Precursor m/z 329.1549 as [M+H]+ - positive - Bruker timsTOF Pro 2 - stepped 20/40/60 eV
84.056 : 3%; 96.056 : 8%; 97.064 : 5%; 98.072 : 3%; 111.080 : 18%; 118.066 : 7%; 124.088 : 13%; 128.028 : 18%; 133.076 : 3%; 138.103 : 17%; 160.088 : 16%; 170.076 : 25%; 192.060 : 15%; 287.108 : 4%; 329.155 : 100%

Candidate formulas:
C16H20N6S (+1.9 ppm), C15H24N2O4S (+5.9 ppm), C14H30Cl2N2S (-9.3 ppm); 49 CHNOPSFCl formulas within 10 ppm
Formula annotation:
C16H20N6S
Assign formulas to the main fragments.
170.076 C7H12N3S+, 160.088 C9H10N3+, 138.103 C7H12N3+, 128.028 C4H6N3S+, 111.080 C5H9N3+
What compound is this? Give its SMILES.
CCCn1c(C)nnc1CSc1nnc(-c2ccc(C)cc2)[nH]1
